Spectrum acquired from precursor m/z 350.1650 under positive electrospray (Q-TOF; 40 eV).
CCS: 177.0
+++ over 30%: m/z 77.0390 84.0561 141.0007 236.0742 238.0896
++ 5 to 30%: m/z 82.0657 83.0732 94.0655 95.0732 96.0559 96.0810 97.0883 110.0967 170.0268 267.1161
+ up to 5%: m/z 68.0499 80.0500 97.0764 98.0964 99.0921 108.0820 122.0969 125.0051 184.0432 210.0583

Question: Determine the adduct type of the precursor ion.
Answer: [M+H]+
Question: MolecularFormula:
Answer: C16H23N5O2S
Question: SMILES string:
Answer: c1ccccc1S(=O)(=O)N1CCC(CNCc2cnnn2C)CC1
